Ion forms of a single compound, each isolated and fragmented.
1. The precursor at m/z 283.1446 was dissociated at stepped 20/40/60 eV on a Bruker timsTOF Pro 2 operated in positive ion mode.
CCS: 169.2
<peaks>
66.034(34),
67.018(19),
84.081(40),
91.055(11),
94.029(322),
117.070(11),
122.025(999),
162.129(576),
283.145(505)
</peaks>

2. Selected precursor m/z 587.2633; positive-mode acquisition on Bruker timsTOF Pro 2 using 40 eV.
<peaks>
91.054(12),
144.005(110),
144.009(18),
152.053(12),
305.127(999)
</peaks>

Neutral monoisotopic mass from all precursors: 282.1373 from 283.1446 as [M+H]+, 282.1370 from 587.2633 as [2M+Na]+.
Question: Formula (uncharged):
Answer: C17H18N2O2
Question: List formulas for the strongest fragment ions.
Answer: from the [M+H]+ precursor, 162.129 C11H16N+; 122.025 C6H4NO2+; 94.029 C5H4NO+; 84.081 C5H10N+; 66.034 C4H4N+
Question: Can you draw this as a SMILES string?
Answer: O=C(c1cccnc1O)N1CCC(c2ccccc2)CC1
